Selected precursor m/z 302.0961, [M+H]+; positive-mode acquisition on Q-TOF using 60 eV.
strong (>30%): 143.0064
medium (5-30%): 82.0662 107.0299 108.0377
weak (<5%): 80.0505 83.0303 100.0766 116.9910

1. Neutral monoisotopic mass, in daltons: 301.0881
2. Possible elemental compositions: C14H17ClFNO3 (+2.4 ppm), C20H12FNO (-4.9 ppm), C17H16ClNO2 (+6.2 ppm), C8H12FN9OS (+6.2 ppm); 44 CHNOPSFCl formulas within 10 ppm
3. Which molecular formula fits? C14H17ClFNO3
4. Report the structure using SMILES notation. COC1CC(CO)N(C(=O)Cc2ccc(F)cc2Cl)C1
